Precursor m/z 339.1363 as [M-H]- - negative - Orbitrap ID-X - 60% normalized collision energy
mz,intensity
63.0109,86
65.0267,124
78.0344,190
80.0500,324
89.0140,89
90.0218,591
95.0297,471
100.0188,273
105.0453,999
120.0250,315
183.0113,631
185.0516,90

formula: C17H17FN6O
smiles: Cn1cc(-c2cn(C(C(=O)NC3CC3)c3ccc(F)cc3)nn2)cn1
